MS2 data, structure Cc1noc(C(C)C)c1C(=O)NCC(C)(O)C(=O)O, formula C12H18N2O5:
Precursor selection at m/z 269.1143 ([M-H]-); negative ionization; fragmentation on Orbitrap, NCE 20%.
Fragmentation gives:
strong (>30%): 269.1153 [C12H17N2O5-]
medium (5-30%): 223.1096 [C11H15N2O3-]
weak (<5%): 167.0831 [C8H11N2O2-] 251.1048 [C12H15N2O4-]
